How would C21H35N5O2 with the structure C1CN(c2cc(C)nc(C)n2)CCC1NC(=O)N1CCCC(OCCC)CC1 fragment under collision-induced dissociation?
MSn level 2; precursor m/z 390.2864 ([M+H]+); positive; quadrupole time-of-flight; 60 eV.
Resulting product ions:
109.0768(3%) (C6H9N2+)
136.0876(28%) (C7H10N3+)
138.0669(3%) (C6H8N3O+)
162.1031(3%) (C9H12N3+)
164.0824(2%)
190.1344(41%) (C11H16N3+)
233.1405(100%) (C12H17N4O+)
